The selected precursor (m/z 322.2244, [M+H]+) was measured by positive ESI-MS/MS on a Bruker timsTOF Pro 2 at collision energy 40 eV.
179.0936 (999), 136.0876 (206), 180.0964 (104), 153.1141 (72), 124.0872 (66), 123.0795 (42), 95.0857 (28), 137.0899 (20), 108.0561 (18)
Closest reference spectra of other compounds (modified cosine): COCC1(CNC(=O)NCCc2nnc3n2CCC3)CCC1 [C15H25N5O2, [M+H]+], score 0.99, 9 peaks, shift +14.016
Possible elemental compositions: C16H27N5O2 (+2.0 ppm), C14H32N3O3P (-3.1 ppm), C15H32ClN3O2 (-3.7 ppm), C15H31NO6 (+6.2 ppm), C13H31N5O2S (-8.5 ppm); 10 CHNOPSFCl formulas within 10 ppm
MolecularFormula: C16H27N5O2
Loss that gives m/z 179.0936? C8H17NO
Functional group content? methoxy, urea
Connectivity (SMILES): COCCC1(CNC(=O)NCCc2nnc3n2CCC3)CCC1
